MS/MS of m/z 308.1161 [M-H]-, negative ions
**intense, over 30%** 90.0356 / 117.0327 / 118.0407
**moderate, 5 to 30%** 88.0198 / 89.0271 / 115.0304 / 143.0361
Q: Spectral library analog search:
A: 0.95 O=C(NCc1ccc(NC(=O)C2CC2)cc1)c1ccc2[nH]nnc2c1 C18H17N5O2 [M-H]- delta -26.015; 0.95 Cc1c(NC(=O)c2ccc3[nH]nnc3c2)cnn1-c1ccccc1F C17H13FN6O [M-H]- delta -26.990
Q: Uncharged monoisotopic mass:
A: 309.1226
Q: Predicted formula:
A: C16H15N5O2
Q: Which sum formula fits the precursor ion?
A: C16H14N5O2-
Q: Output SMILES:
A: CC(=O)Nc1ccc(CNC(=O)c2ccc3[nH]nnc3c2)cc1
Q: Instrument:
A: Bruker timsTOF Pro 2
Q: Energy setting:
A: 60 eV
Q: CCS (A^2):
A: 186.3
